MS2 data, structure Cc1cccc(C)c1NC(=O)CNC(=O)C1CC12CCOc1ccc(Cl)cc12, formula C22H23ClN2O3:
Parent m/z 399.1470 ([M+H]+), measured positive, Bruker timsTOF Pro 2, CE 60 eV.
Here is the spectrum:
105.070, 181 C8H9+ / 115.055, 245 C9H7+ / 122.097, 583 C8H12N+ / 125.016, 239 C7H6Cl+ / 128.062, 252 C10H8+ / 129.070, 564 C10H9+ / 130.078, 313 C10H10+ / 157.065, 380 C11H9O+ / 158.073, 999 / 165.010, 937 C9H6ClO+ / 168.057, 396 / 171.045, 202 C11H7O2+ / 178.019, 360 C10H7ClO+ / 186.068, 231 / 193.042, 287 C11H10ClO+ / 221.037, 145 C12H10ClO2+
CCS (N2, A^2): 202.6
